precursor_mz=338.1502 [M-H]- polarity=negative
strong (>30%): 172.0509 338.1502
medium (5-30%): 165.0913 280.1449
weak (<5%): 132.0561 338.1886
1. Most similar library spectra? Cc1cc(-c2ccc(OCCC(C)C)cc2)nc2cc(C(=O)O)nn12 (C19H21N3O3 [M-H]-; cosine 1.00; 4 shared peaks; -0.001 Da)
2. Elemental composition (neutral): C19H21N3O3
3. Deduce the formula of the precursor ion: C19H20N3O3-
4. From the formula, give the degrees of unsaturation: 11
5. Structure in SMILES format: CCCCOc1cccc(OCC(=O)Nc2nc3ccccc3[nH]2)c1
6. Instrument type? Orbitrap ID-X
7. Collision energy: NCE 20
